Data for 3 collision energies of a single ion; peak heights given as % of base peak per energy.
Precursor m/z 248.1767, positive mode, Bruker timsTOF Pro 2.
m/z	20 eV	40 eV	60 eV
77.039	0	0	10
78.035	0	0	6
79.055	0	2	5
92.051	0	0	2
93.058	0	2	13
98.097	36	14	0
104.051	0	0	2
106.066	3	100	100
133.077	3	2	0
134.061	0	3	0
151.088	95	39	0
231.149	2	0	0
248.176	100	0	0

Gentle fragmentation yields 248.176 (C14H22N3O+) as the main ion, while stronger fragmentation makes 106.066 (C7H8N+) the main ion.
Note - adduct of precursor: [M+H]+. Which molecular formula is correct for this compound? C14H21N3O. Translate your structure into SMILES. CC1(NC(=O)CCc2ccncc2)CCNCC1.
